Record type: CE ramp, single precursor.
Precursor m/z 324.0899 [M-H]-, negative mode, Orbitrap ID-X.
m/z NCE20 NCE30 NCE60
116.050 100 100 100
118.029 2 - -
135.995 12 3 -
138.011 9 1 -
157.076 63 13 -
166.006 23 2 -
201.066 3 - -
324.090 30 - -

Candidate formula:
C18H16ClN3O
Exam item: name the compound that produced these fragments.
N-[(4-CHLOROPHENYL)METHYL]-3-METHYL-1-PHENYL-1H-PYRAZOLE-5-CARBOXAMIDE
Molecular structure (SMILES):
Cc1cc(C(=O)NCc2ccc(Cl)cc2)n(-c2ccccc2)n1
